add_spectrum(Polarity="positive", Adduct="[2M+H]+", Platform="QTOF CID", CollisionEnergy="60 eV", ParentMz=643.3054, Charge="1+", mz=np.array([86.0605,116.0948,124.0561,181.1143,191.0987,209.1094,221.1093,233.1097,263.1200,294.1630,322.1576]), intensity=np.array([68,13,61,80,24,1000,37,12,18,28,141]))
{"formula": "C16H20FN3O3", "fragments": "124.0561 C7H7FN+, 86.0605 C4H8NO+", "smiles": "C1(=O)C(N(C)C(=O)C2CNCCO2)CCN1c1ccccc1F"}
